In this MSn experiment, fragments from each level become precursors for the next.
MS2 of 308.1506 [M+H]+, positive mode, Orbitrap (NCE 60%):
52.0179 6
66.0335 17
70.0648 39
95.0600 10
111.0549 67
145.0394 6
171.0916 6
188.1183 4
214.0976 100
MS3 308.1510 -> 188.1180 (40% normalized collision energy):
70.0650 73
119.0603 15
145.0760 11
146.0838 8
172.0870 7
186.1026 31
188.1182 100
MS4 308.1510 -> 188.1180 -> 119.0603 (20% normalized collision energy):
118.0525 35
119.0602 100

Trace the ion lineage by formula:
C17H18N5O+ -(C6H4N2O)-> C11H14N3+
formula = C17H17N5O
smiles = c1ccc(NC(=O)c2cnc(C)cn2)cc1-c1nc(C)c(C)[nH]1
